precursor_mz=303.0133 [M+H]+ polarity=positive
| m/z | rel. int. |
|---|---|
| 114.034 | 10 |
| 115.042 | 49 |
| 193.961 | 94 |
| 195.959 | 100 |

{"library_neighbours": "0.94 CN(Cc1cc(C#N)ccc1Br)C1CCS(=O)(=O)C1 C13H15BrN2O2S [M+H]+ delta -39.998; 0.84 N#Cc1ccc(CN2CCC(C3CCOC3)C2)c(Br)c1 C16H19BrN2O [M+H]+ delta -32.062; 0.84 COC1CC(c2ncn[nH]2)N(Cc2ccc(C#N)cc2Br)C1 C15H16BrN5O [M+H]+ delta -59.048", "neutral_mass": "302.0055", "formula": "C14H11BrN2O", "fragments": "193.961 C8H5BrN+, 115.042 C8H5N+, 114.034 C8H4N+", "smiles": "Cc1cccn(Cc2ccc(C#N)cc2Br)c1=O", "instrument": "Bruker timsTOF Pro 2", "collision_energy": "40 eV", "ccs": "159.2"}
